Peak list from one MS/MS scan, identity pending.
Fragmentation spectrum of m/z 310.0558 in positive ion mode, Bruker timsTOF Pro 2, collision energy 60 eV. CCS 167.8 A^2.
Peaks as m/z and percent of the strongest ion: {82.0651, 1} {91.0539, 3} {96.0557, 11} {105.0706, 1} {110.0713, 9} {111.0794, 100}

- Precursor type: [M+H]+
- Theoretical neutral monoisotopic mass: 309.0477
- Which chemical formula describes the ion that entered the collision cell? C13H17BrN3O+
- Assigned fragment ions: 110.0713 C5H8N3+, 96.0557 C4H6N3+
- Assignment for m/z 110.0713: C5H8N3+
- Which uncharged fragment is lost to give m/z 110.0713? C8H9BrO
- Molecular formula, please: C13H16BrN3O
- Calculate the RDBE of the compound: 7
- Present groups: benzene ring; aryl bromide
- Report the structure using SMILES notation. Cc1cc(OCc2nnc(C)n2C)c(C)cc1Br
